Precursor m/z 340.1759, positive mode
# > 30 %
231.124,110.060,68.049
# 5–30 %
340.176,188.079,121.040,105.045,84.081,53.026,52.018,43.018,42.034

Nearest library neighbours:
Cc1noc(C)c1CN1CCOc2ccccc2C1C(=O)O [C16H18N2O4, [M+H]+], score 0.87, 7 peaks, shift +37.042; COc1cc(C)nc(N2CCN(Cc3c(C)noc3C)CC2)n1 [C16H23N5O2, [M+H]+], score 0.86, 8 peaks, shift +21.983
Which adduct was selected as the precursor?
[M+H]+
Proposed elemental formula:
C18H21N5O2
Predicted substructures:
tertiary amine; pyridine; piperidine
What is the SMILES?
Cc1noc(C)c1CN1CCCC(c2nc(-c3ccncc3)no2)C1
Instrument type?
Orbitrap ID-X, MSn scans merged into one pseudo-MS2
Collision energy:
NCE 20/30/40/60 merged
